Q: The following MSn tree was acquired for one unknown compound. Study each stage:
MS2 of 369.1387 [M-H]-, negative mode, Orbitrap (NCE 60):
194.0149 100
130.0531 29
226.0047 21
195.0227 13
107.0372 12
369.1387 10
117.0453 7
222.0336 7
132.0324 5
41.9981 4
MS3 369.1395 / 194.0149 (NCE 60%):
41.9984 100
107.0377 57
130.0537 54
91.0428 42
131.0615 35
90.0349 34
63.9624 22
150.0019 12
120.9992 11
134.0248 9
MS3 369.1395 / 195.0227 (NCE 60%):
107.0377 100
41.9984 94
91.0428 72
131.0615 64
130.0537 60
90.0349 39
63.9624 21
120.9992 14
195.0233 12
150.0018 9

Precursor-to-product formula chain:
C19H21N4O2S-, minus C11H15N2 gives C8H6N2O2S-
C19H21N4O2S-, minus C11H14N2 gives C8H7N2O2S-
Formula: C19H22N4O2S. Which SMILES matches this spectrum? Cc1ccccc1N1CCN(CC2=NS(=O)(=O)c3ccccc3N2)CC1.
